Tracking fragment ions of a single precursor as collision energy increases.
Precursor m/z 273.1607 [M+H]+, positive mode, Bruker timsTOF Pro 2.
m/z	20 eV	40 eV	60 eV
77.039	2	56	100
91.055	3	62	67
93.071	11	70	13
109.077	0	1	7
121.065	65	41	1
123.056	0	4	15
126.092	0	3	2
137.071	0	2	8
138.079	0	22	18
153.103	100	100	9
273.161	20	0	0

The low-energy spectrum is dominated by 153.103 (C8H13N2O+), the high-energy spectrum by 77.039 (C6H5+).
Fragments	153.103 C8H13N2O+; 138.079 C7H10N2O+; 121.065 C8H9O+; 93.071 C7H9+; 91.055 C7H7+; 77.039 C6H5+
Formula	C16H20N2O2
Smiles	CC(C)(C)c1cc(=O)n(Cc2ccc(CO)cc2)cn1
